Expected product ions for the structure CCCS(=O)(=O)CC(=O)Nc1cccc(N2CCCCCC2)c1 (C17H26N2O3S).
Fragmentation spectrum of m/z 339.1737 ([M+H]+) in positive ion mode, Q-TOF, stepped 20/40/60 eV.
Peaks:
mz | I(rel) | ion
---: | ---: | ---:
339.175 | 1.000 | C17H27N2O3S+
232.157 | 0.052 | C14H20N2O+
231.150 | 0.080 | C14H19N2O+
203.118 | 0.036 | C12H15N2O+
191.155 | 0.048 | C12H19N2+
190.147 | 0.035 | C12H18N2+
189.103 | 0.071 | C11H13N2O+
175.087 | 0.206 | C10H11N2O+
163.087 | 0.028 | C9H11N2O+
161.075 | 0.206 | 
147.092 | 0.042 | C9H11N2+
133.068 | 0.054 | 
121.077 | 0.054 | C7H9N2+
120.072 | 0.032 | 
